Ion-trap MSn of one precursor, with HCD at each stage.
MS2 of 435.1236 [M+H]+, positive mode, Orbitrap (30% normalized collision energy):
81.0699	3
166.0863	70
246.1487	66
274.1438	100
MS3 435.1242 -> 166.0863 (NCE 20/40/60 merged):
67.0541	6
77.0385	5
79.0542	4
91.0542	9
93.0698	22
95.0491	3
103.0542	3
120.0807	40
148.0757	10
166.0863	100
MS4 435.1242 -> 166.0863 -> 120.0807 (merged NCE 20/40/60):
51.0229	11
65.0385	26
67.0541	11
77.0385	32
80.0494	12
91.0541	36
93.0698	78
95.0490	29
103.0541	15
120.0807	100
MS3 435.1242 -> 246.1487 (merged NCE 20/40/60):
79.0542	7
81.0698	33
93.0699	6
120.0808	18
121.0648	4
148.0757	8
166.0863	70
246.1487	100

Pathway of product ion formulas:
C22H25Cl2N2O3+ -(C13H13Cl2NO)-> C9H12NO2+ -(CH2O2)-> C8H10N+
C22H25Cl2N2O3+ -(C7H5Cl2NO)-> C15H20NO2+
1. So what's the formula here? C22H24Cl2N2O3
2. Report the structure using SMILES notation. O=C(Nc1ccc(Cl)c(Cl)c1)C1CCC(N2C(=O)C3C4CCC(C4)C3C2=O)CC1
